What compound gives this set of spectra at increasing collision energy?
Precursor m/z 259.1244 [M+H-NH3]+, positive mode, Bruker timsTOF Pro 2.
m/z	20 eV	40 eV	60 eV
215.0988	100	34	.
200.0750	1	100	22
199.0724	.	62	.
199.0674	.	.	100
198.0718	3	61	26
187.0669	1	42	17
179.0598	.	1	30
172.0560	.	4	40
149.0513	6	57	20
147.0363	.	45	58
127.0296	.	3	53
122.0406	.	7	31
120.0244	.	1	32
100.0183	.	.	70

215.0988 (C13H12FN2+) is most intense at low collision energy but is overtaken by 199.0674 (C12H8FN2+) at high collision energy.
What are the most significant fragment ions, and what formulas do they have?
215.0988 C13H12FN2+; 200.0750 C12H9FN2+; 199.0674 C12H8FN2+; 198.0718 C13H9FN+; 187.0669 C11H8FN2+; 172.0560 C11H7FN+; 149.0513 C8H6FN2+; 147.0363 C8H4FN2+
What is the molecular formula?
C15H18FN3O
Structure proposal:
C(C(N)=O)C1CCCN(c2cccc(F)c2C#N)CC1
